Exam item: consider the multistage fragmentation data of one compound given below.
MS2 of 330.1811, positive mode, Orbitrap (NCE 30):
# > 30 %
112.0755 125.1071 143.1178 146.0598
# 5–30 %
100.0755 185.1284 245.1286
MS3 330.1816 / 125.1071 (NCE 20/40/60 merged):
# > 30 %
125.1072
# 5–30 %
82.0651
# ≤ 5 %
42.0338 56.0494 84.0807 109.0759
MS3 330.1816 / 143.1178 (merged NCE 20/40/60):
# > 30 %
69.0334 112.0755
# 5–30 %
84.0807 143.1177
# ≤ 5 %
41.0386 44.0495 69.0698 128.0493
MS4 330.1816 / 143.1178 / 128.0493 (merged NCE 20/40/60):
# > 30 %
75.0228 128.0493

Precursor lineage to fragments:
C18H24N3O3+, minus C11H11NO3 gives C7H13N2+
C18H24N3O3+, minus C11H9NO2 gives C7H15N2O+
adduct	[M+H]+
formula	C18H23N3O3
smiles	CN(CCN1CCCC1=O)C(=O)CC1CC(=O)Nc2ccccc21
